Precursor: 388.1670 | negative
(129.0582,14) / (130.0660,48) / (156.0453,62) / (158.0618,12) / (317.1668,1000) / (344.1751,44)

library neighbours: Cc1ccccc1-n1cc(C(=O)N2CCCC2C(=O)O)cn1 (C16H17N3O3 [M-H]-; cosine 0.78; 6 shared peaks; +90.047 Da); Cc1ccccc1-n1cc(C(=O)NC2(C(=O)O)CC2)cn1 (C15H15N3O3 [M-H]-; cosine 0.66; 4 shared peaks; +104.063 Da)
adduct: [M-H]-
neutral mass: 389.1739
candidate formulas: C23H23N3O3 (+0.9 ppm), C12H26ClF2N7O3 (-2.8 ppm), C13H30ClFN5O3P (-4.1 ppm), C17H28ClN3O5 (+6.5 ppm); 92 CHNOPSFCl formulas within 10 ppm
formula: C23H23N3O3
neutral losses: CO2 (carbon dioxide) to 344.1751
groups: carboxylic acid; amide; benzene ring; piperidine; pyrazole
smiles: c1(-n2cc(C(=O)N3CCC(C(=O)O)(c4ccccc4)CC3)cn2)ccccc1C
instrument: Bruker timsTOF Pro 2
collision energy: 20/40/60 eV combined
ccs: 230.2
